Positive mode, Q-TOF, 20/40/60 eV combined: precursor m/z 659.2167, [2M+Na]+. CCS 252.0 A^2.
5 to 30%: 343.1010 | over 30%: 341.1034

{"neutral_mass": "318.1135", "formula": "C17H19ClN2O2", "precursor_ion": "C34H38Cl2N4NaO4+"}
